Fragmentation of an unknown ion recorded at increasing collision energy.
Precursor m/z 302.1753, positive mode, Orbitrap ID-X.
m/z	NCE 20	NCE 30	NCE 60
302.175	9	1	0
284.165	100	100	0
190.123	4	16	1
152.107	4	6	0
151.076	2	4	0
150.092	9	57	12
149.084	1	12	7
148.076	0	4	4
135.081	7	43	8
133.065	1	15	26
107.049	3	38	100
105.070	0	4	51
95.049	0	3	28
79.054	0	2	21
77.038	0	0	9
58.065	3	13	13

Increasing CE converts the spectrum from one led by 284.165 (C18H22NO2+) to one led by 107.049 (C7H7O+).
1. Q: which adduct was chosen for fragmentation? [M+H]+
2. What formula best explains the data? C18H23NO3
3. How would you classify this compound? Benzenoids > Benzene and substituted derivatives > Phenylpropanes
4. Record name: isoxsuprine
5. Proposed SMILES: C(C)(COc1ccccc1)NC(C)C(O)c1ccc(O)cc1
